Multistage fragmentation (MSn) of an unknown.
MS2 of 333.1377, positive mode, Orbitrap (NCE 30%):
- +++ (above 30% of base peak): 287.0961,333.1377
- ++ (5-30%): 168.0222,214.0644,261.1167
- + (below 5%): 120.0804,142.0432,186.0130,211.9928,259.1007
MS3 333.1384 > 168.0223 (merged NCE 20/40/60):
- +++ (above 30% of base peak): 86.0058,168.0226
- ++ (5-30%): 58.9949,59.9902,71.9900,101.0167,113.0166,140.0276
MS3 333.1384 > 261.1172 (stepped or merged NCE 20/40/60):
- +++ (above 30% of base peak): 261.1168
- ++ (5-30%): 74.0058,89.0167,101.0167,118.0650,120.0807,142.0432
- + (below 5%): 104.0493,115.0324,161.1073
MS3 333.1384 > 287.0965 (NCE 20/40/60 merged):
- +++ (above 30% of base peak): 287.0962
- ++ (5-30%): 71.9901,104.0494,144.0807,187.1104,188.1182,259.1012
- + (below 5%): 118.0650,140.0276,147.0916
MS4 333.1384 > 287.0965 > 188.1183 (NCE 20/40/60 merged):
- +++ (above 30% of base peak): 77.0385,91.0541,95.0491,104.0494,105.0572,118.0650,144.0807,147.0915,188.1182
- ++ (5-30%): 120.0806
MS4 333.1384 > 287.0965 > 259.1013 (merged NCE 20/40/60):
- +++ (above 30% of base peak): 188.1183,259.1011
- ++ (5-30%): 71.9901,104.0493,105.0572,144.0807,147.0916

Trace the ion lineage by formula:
C16H21N4O2S+ -(C10H15NO)-> C6H6N3OS+
C16H21N4O2S+ -(C3H4O2)-> C13H17N4S+
C16H21N4O2S+ -(C2H6O)-> C14H15N4OS+ -(CO)-> C13H15N4S+
Adduct: [M+H]+
Formula: C16H20N4O2S
Smiles: c1(N2CCN(c3ccccc3)CC2)nc(N)c(C(=O)OCC)s1
